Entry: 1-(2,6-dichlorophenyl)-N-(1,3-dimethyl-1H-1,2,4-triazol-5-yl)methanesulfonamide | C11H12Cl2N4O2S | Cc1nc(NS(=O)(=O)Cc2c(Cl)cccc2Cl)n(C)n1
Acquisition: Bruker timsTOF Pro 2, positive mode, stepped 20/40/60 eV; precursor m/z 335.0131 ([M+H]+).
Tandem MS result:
**s >30%** 158.9767 [C7H5Cl2+], 271.0515
**m 5-30%** 235.0747, 123.0003 [C7H4Cl+]
**w <5%** 111.0673 [C4H7N4+], 151.0186, 335.0122 [C11H13Cl2N4O2S+], 89.0384 [C7H5+], 132.9605
CCS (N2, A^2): 161.6
